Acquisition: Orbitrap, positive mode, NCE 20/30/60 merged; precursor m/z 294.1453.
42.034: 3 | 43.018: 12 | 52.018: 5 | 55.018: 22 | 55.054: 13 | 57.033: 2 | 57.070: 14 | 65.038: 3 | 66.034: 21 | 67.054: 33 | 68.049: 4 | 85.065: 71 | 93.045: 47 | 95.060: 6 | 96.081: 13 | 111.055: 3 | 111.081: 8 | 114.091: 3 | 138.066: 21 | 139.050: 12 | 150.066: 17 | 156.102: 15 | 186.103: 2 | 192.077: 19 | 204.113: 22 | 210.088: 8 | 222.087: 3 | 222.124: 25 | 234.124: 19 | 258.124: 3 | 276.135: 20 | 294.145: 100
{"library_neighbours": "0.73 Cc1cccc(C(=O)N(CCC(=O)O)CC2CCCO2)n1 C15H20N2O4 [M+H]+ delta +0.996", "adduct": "[M+H]+", "formula": "C14H19N3O4", "precursor_ion": "C14H20N3O4+", "fragments": "222.124 C11H16N3O2+, 204.113 C11H14N3O+, 138.066 C6H8N3O+, 93.045 C5H5N2+, 85.065 C5H9O+, 67.054 C5H7+, 66.034 C4H4N+, 55.018 C3H3O+", "smiles": "C(=O)(O)CCN(CC1CCCO1)C(=O)c1cc(C)ncn1"}
